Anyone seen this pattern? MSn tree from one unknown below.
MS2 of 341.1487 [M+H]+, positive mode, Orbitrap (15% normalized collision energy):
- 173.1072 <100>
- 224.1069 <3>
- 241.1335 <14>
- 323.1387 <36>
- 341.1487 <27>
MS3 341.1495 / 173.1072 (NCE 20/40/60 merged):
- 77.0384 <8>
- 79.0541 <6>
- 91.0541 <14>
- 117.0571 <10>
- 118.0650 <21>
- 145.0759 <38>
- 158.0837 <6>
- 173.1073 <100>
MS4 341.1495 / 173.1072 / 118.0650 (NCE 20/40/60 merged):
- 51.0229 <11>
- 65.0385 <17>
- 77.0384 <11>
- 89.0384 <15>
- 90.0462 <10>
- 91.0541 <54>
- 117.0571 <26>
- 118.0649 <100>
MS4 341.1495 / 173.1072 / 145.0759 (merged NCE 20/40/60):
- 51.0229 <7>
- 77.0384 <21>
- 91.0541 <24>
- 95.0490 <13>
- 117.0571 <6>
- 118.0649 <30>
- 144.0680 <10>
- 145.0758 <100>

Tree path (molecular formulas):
C19H21N2O4+, minus C8H8O4 gives C11H13N2+, minus C3H5N gives C8H8N+
C19H21N2O4+, minus C8H8O4 gives C11H13N2+, minus C2H4 gives C9H9N2+
Q: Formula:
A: C19H20N2O4
Q: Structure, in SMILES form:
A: C1(c2ccc(CC)cc2)CC(c2ccco2)=NN1C(=O)CCC(=O)O
